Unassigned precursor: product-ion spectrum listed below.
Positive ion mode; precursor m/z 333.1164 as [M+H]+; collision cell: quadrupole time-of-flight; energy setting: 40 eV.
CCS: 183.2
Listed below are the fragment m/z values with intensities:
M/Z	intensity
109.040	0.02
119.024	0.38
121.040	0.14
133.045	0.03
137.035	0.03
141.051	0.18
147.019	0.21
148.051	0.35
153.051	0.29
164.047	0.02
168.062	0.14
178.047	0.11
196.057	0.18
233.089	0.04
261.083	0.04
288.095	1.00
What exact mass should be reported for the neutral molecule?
332.1085
Q: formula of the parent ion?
C16H15F2N4O2+
Fragmentation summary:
288.095 C15H12F2N3O+; 153.051 C9H7F2+; 148.051 C7H6N3O+; 147.019 C7H3N2O2+; 119.024 C6H3N2O+
What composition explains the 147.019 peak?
C7H3N2O2+
Name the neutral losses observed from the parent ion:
CH3NO (formamide (or NH3 + CO)) to 288.095
Which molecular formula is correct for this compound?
C16H14F2N4O2
Rings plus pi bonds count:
11
Notes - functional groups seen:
amide, urea, benzene ring, pyridine, aryl fluoride
In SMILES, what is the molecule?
NC(=O)c1ccc(NC(=O)N2CCc3c(F)cc(F)cc3C2)cn1
